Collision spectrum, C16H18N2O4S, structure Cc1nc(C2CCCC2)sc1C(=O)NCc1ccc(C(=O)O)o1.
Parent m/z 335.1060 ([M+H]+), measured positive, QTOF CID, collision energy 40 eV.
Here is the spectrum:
• 79.0188 = 12% <C5H3O+>
• 81.0340 = 4% <C5H5O+>
• 96.0812 = 6%
• 97.0288 = 18% <C5H5O2+>
• 100.0222 = 4% <C4H6NS+>
• 109.0290 = 3% <C6H5O2+>
• 113.0294 = 3% <C5H7NS+>
• 113.0423 = 7%
• 125.0236 = 100% <C6H5O3+>
• 126.0378 = 3% <C6H8NS+>
• 139.0453 = 3% <C7H9NS+>
• 166.0691 = 18% <C9H12NS+>
• 168.0847 = 33% <C9H14NS+>
• 193.0796 = 3% <C10H13N2S+>
• 194.0639 = 58% <C10H12NOS+>
• 210.0825 = 4% <C10H14N2OS+>
• 211.0905 = 55% <C10H15N2OS+>
• 223.0910 = 8% <C11H15N2OS+>
• 317.0962 = 2% <C16H17N2O3S+>
• 335.1056 = 5% <C16H19N2O4S+>
Ion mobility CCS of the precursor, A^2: 179.6
